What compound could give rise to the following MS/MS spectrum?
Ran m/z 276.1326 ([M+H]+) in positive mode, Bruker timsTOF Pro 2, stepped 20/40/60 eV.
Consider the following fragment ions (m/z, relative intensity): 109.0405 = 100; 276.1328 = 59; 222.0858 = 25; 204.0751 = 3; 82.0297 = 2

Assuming [M+H]+, subtracting the adduct gives 276.1326 - 1.0073 = 275.1253 Da for the neutral.
Taking C12H16F3N3O from the 16 candidates at 10 ppm (+2.8 ppm error, RDBE 5).
Main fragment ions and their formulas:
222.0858 C8H11F3N3O+, loss of C4H6
204.0751 C8H9F3N3+, loss of C4H8O
109.0405 C5H5N2O+, loss of C7H12F3N
Which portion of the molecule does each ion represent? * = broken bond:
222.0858 *N(CCC(F)(F)F)C(=O)c1cnn(C)c1
109.0405 *C(=O)c1cnn(C)c1
Hence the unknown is Cn1cc(C(=O)N(CCC(F)(F)F)CC2CC2)cn1, corresponding to C12H16F3N3O.
